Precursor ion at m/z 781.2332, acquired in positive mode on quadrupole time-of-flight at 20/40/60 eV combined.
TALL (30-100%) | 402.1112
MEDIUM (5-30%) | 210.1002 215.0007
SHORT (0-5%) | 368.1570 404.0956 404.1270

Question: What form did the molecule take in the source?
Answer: [2M+Na]+
Question: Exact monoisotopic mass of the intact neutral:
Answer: 379.1215
Question: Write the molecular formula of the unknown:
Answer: C18H17N7OS
Question: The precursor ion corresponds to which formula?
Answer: C36H34N14NaO2S2+
Question: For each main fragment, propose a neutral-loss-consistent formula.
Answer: 402.1112 C18H17N7NaOS+; 215.0007 C7H4N4NaOS+; 210.1002 C11H13N3Na+
Question: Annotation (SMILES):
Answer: c1(-c2nccs2)n[nH]cc1NC(=O)N(Cc1ccccc1)Cc1cc[nH]n1
